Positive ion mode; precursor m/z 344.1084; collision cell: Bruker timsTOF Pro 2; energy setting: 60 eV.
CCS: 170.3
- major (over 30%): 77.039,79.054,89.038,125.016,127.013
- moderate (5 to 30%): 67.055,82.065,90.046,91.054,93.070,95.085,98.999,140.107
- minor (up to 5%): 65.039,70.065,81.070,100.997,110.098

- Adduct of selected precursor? [M+H]+
- Predicted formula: C16H22ClNO3S
- Interpreted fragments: 125.016 C7H6Cl+, 89.038 C7H5+, 77.039 C6H5+
- Which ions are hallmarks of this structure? 125.016 = chlorobenzyl; 77.039 = phenyl
- Assigned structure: Cc1ccc(Cl)cc1S(=O)(=O)NCC1CCOC2(CCC2)C1
